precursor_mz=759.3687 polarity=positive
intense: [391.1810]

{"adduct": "[2M+Na]+", "formula": "C22H25FN2O2", "precursor_ion": "C44H50F2N4NaO4+", "instrument": "Bruker timsTOF Pro 2", "collision_energy": "20 eV", "ccs": "262.3"}
